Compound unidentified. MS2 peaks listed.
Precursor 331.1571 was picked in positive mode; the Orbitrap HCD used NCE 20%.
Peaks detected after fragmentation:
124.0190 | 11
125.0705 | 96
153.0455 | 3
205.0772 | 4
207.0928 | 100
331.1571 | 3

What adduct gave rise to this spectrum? [M+H]+. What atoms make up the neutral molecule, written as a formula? C17H19FN4O2. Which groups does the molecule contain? amide, pyridine, piperidine, pyrimidine, aryl fluoride. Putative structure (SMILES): CCc1cnc(OC2CCN(C(=O)c3cncc(F)c3)CC2)nc1.
